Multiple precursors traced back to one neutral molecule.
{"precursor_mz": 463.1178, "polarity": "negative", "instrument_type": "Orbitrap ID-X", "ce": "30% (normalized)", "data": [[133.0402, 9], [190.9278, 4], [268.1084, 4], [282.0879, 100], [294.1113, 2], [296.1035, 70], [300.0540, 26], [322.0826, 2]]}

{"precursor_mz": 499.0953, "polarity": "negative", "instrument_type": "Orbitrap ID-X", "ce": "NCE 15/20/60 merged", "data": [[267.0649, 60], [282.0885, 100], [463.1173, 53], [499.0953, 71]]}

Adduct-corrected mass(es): 464.1251 from 463.1178 as [M-H]-; 464.1259 from 499.0953 as [M+Cl]-.
1. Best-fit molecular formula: C24H21ClN4O4
2. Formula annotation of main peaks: from the [M-H]- precursor, 296.1035 C16H14N3O3-; 282.0879 C15H12N3O3-; 268.1084 C15H14N3O2-
3. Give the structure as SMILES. COc1ccc(Cn2c(=O)c3ncccc3n(CC(=O)NCc3ccccc3Cl)c2=O)cc1
